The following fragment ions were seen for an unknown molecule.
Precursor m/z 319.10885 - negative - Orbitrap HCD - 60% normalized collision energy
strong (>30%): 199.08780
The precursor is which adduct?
[M-H]-
Provide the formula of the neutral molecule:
C19H16N2O3
Structure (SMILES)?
c1(=O)nc(C)n(-c2cccc(C(=O)O)c2)c(C)c1-c1ccccc1
